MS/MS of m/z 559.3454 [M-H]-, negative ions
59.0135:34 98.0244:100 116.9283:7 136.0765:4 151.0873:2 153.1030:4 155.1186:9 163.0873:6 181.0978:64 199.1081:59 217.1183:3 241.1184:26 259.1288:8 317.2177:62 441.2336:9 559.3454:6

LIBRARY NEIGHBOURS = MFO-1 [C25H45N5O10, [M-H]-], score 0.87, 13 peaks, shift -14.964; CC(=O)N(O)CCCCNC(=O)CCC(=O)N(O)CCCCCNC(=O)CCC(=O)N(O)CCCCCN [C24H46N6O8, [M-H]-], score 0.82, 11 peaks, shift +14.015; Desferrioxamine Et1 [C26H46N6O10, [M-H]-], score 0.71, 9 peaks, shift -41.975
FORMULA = C25H48N6O8
FRAGMENTS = 241.1184 C11H17N2O4-; 199.1081 C9H15N2O3-; 181.0978 C9H13N2O2-; 98.0244 C4H4NO2-; 59.0135 C2H3O2-
NP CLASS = Fatty acids / Fatty amides
NAME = deferoxamine
SMILES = CC(=O)N(O)CCCCCNC(=O)CCC(=O)N(O)CCCCCNC(=O)CCC(=O)N(O)CCCCCN
REPORTED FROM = Streptomyces coelicolor, Streptomyces albidoflavus, among others
INSTRUMENT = Orbitrap ID-X
COLLISION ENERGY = NCE 20/30/60 merged
